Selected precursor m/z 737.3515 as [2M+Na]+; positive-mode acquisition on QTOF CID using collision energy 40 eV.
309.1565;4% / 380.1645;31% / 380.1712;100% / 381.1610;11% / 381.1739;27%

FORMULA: C18H23N5O3
